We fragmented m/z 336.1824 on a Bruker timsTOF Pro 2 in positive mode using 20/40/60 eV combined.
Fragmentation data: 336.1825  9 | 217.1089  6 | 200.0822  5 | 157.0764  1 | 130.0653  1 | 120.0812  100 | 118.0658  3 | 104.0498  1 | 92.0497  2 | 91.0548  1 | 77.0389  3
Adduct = [M+H]+
Candidate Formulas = C19H21N5O (+1.5 ppm), C11H25N7O3S (+3.5 ppm), C10H24F3N5O4 (-8.7 ppm); 28 CHNOPSFCl formulas within 10 ppm
Formula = C19H21N5O
Diagnostic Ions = 77.0389 = phenyl
Smiles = Cc1cnccc1CCNC(=O)Nc1cnn(-c2ccccc2)c1C
